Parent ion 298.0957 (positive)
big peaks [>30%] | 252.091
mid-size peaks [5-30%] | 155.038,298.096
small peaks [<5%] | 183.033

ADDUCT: [M+H]+
CANDIDATE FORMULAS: C13H16ClN3O3 (+1.4 ppm), C11H12FN5O4 (+3.7 ppm), C11H20FNO3S2 (+5.3 ppm); 36 CHNOPSFCl formulas within 10 ppm
FORMULA: C13H16ClN3O3
FRAGMENTS: 252.091 C12H15ClN3O+; 183.033 C8H8ClN2O+; 155.038 C7H8ClN2+
GROUPS: carboxylic acid; amide; pyrrolidine; pyrimidine; aryl chloride
SMILES: CC(C)c1ncc(Cl)c(C(=O)N2CCCC2C(=O)O)n1
INSTRUMENT: Bruker timsTOF Pro 2
COLLISION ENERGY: 20 eV
CCS: 161.7
